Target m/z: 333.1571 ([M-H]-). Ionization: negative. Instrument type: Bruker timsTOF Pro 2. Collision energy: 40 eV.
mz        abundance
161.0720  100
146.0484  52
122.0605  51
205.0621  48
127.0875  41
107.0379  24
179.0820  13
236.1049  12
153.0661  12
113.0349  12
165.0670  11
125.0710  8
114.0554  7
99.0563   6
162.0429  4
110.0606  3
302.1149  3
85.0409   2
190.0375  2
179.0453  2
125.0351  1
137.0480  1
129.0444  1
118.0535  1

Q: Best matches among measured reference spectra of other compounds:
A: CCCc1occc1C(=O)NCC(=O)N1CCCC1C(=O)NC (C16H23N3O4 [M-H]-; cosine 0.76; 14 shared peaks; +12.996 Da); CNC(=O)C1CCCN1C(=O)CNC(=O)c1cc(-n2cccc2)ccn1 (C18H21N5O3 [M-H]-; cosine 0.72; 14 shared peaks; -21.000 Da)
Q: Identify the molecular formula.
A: C16H22N4O4
Q: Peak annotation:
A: 161.0720 C9H9N2O-, 146.0484 C8H6N2O-, 122.0605 C7H8NO-
Q: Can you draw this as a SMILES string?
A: n1c(C)cc(C(=O)NCC(=O)N2CCCC2C(=O)NC)cc1OC
